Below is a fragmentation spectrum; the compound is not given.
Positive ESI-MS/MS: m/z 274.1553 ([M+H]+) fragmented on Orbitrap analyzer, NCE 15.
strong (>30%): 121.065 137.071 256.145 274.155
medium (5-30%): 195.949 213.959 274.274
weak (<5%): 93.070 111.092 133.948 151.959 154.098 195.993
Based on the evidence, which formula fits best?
C15H19N3O2
Identify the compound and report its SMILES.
CCc1nn(C)cc1C(=O)NCc1ccc(CO)cc1
